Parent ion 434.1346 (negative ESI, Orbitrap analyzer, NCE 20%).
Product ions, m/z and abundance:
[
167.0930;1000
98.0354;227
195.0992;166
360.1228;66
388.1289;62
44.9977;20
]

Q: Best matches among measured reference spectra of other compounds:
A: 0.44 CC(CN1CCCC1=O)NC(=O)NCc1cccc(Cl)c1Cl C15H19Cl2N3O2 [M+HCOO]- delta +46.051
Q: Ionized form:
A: [M+HCOO]-
Q: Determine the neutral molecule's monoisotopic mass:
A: 389.1367
Q: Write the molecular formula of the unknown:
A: C17H20ClN7O2
Q: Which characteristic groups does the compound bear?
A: amide; urea; benzene ring; piperazine; aryl chloride
Q: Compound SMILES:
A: O=C(Cn1cnnn1)N1CCN(C(=O)NC2CCc3c(Cl)cccc32)CC1
